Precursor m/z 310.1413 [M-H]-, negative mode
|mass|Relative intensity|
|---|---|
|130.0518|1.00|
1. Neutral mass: 311.1481
2. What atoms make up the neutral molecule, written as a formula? C14H21N3O5
3. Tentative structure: CC(C)(C)c1noc(CCC(=O)N2CCOC(C(=O)O)C2)n1
4. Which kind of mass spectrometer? Bruker timsTOF Pro 2
5. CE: 40 eV
6. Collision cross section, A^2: 183.1
